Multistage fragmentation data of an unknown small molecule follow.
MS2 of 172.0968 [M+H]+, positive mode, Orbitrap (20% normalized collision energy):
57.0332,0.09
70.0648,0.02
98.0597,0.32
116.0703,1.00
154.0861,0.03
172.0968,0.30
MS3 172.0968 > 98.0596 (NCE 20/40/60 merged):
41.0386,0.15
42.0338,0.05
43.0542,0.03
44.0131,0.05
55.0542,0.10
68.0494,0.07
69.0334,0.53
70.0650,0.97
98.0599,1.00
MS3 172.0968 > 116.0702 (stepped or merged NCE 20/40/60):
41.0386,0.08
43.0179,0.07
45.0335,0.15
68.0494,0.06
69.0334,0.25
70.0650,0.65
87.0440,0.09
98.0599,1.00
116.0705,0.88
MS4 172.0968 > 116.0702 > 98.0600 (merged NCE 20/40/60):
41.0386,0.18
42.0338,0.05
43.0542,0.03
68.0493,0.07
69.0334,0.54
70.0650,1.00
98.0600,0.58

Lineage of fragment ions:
C8H14NO3+ -(C3H6O2)-> C5H8NO+
C8H14NO3+ -(C3H4O)-> C5H10NO2+ -(H2O)-> C5H8NO+
Formula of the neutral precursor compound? C8H13NO3
Name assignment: 1-propanoylpyrrolidine-3-carboxylic acid
Structure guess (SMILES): C(=O)(O)C1CCN(C(=O)CC)C1
